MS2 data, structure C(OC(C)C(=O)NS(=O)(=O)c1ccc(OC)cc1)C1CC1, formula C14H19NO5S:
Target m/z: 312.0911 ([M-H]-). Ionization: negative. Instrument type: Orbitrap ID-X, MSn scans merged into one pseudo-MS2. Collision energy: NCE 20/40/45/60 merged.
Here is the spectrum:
+++ above 30% of base peak | 312.0911 [C14H18NO5S-], 134.0248, 118.0299, 108.0217 [C6H4O2-], 41.9983 [CNO-]
++ 5-30% | 197.9861 [C7H4NO4S-], 171.0120 [C7H7O3S-], 106.0299 [C6H4NO-], 92.0268 [C6H4O-], 90.0349, 78.0349 [C5H4N-], 63.9623 [O2S-]
